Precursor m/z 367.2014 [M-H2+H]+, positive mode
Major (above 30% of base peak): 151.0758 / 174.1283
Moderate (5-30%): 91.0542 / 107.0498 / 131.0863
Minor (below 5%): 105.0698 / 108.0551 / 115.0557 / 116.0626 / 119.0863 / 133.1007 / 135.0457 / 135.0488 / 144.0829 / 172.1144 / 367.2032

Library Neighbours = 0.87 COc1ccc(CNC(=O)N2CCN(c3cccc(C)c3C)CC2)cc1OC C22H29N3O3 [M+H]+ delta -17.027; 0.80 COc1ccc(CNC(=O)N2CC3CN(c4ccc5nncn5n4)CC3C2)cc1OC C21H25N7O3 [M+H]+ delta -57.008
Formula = C22H28N2O3
Precursor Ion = C22H27N2O3+
Fragments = 174.1283 C12H16N+; 151.0758 C9H11O2+; 131.0863 C10H11+
Diagnostic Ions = 107.0498 = hydroxybenzyl, 91.0542 = benzyl/tropylium
Groups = amide; methoxy; tertiary amine; benzene ring
Smiles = COc1ccc(CNC(=O)C(C)N2CCc3cc(C)ccc3C2)cc1OC
Instrument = Bruker timsTOF Pro 2
Collision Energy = 20/40/60 eV combined
Ccs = 192.5
